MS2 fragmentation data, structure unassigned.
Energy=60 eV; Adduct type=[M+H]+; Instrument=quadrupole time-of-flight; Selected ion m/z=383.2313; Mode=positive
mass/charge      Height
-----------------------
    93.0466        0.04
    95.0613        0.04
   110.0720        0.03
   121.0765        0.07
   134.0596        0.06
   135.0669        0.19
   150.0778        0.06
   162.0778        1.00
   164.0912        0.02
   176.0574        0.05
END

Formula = C19H26N8O
Smiles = Cc1nnc2ccc(NCC3CC(=O)N(C(C)(C)C)C3c3cnn(C)c3)nn12
